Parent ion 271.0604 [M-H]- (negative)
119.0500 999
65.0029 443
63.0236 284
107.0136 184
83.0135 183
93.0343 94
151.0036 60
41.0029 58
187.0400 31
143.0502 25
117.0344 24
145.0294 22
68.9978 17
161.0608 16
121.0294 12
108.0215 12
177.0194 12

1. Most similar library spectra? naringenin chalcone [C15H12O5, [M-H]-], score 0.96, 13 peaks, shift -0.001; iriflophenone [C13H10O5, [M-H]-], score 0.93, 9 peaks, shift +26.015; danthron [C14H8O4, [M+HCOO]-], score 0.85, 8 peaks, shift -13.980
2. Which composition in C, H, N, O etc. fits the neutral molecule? C15H12O5
3. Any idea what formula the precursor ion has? C15H11O5-
4. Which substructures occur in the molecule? ketone, phenol, benzene ring
5. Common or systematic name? naringenin
6. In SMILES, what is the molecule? O=C1CC(c2ccc(O)cc2)Oc2cc(O)cc(O)c21
7. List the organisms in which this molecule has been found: Solanum lycopersicum, Prunus persica and 170 more
8. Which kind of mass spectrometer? Orbitrap ID-X
9. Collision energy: NCE 60%
